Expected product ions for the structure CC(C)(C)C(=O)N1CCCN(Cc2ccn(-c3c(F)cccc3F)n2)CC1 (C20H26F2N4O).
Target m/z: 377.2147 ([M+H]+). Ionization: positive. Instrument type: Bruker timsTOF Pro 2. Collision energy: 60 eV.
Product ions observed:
x <- c(98.0846, 120.0255, 126.0328, 127.0363, 139.0357, 140.0317, 142.1233, 146.0414, 147.0374, 148.0313, 153.0396, 164.0310, 166.0474, 173.0518, 193.0581)
h <- c(7, 8, 2, 2, 3, 43, 3, 4, 3, 3, 38, 5, 17, 13, 100)
CCS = 184.4
